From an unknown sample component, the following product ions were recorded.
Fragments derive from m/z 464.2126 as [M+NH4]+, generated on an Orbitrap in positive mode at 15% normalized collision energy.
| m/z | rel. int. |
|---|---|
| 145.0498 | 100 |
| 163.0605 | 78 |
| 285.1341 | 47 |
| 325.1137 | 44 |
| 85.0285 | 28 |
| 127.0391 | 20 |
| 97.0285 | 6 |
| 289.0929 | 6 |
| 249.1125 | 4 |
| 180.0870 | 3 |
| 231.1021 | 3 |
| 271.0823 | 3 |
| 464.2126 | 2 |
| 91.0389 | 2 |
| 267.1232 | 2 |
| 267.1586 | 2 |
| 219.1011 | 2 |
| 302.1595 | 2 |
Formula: C20H30O11
Smiles: OCC1OC(OC2C(OCCc3ccccc3)OC(CO)C(O)C2O)C(O)C(O)C1O
Name: Phenethyl sophoroside
